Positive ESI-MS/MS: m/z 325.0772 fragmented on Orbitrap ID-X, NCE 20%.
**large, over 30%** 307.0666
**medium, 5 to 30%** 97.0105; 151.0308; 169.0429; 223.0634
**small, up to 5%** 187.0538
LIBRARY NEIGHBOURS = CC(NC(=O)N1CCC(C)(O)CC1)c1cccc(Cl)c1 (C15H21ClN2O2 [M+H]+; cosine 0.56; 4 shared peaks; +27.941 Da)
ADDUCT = [M+H]+
NEUTRAL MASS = 324.0699
CANDIDATE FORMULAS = C15H17ClN2O2S (0.0 ppm), C12H20O6S2 (-0.6 ppm), C11H7F3N8O (+1.3 ppm), C15H14ClF5 (-1.5 ppm), C13H19ClFO4P (+1.8 ppm); 48 CHNOPSFCl formulas within 5 ppm
FORMULA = C15H17ClN2O2S
NEUTRAL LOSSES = H2O (water) to 307.0666
GROUPS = alcohol; urea; benzene ring; thiophene; aryl chloride
SMILES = O=C(NCCC(O)c1cccc(Cl)c1)NCc1cccs1
